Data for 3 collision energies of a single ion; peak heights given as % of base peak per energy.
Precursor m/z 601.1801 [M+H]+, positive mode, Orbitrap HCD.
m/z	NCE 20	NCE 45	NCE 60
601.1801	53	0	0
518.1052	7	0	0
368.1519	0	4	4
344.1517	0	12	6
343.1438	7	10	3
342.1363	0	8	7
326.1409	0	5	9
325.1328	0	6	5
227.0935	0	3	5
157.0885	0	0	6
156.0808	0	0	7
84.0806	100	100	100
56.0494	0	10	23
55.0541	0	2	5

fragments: 84.0806 C5H10N+, 56.0494 C3H6N+
formula: C31H29ClN6O3S
smiles: c1(Oc2ncccc2-c2ccnc(NC3CCCNC3)n2)c(C)ccc2c(NS(=O)(=O)c3ccccc3Cl)cccc12
name: Kira8
